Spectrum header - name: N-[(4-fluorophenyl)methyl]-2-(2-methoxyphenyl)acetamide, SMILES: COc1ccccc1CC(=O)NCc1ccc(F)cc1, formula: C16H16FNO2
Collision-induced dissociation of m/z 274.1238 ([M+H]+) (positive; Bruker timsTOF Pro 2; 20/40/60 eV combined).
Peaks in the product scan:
83.0297 11
91.0549 13
109.0452 100
121.0653 26
126.0718 5
229.1033 7
274.1247 6
